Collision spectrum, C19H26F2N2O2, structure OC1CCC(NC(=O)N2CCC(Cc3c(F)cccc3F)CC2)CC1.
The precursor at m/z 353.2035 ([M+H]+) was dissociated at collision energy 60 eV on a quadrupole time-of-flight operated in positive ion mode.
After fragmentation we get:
127.036|100 153.052|11 212.125|9 133.045|6
141.052|6 81.071|4 79.055|3 84.082|2
101.020|2 167.067|2
